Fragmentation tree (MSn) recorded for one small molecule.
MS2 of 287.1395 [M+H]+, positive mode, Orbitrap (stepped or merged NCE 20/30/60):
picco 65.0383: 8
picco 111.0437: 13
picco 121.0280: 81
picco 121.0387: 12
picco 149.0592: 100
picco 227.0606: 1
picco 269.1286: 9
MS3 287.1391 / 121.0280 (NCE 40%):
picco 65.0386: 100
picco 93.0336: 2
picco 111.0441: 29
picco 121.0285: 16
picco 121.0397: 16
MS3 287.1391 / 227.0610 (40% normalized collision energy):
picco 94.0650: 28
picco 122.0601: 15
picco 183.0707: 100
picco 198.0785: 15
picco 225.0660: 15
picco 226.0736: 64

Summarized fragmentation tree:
C16H19N2O3+, minus C9H14N2O gives C7H5O2+
C16H19N2O3+, minus H12O3 gives C16H7N2+
Which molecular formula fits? C16H18N2O3. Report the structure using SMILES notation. C(C)Oc1ccc(C(=O)Nc2c(C)ccn(C)c2=O)cc1.
